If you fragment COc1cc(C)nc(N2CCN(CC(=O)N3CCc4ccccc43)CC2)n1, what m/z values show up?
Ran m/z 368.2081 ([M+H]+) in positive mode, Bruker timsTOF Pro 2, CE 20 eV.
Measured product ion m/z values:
strong (>30%): 166.098 [C8H12N3O+] 221.140 [C11H17N4O+] 368.209 [C20H26N5O2+]
weak (<5%): 192.114 [C10H14N3O+]
